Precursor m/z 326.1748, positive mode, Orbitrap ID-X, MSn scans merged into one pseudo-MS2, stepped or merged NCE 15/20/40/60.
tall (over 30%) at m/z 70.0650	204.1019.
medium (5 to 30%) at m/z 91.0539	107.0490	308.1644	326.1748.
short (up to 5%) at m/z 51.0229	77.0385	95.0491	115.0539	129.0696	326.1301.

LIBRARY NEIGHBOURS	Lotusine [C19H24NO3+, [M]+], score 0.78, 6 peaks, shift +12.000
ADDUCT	[M+H]+
FORMULA	C20H23NO3
NEUTRAL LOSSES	H2O (water) to 308.1644
RDBE	10
SMILES	O=C(Cc1ccc(O)cc1)N1CCCC1CC(O)c1ccccc1
